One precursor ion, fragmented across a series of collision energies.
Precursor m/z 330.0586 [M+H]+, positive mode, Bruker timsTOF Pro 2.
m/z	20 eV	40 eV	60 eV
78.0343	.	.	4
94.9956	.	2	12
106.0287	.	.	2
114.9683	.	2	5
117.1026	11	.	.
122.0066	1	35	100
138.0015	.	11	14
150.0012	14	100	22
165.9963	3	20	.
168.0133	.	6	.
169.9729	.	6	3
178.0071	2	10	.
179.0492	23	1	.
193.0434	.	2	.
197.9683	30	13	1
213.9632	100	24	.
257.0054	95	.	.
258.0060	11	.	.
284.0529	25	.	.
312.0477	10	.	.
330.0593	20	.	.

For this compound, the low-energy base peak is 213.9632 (C7H4NO3S2+) and the high-energy base peak is 122.0066 (C6H4NS+).
MS2 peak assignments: 312.0477 C12H14N3O3S2+; 284.0529 C11H14N3O2S2+; 257.0054 C9H9N2O3S2+; 213.9632 C7H4NO3S2+; 197.9683 C7H4NO2S2+; 179.0492 C5H11N2O3S+; 150.0012 C7H4NOS+; 122.0066 C6H4NS+. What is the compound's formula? C12H15N3O4S2. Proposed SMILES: CCNC(=O)C(C)NS(=O)(=O)c1ccc2[nH]c(=O)sc2c1.
